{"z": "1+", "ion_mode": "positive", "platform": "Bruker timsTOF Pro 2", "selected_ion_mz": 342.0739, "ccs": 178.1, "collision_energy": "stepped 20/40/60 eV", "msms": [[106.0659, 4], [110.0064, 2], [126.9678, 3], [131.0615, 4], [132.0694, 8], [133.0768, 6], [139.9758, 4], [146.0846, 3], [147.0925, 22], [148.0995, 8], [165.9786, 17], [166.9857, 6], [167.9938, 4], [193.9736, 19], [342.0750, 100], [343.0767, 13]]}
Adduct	[M+H]+
Precursor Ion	C17H16N3OS2+
Fragments	193.9736 C8H4NOS2+, 165.9786 C7H4NS2+, 147.0925 C9H11N2+
Formula	C17H15N3OS2
Smiles	CN1CCN(C(=O)c2cnc(-c3cccs3)s2)c2ccccc21
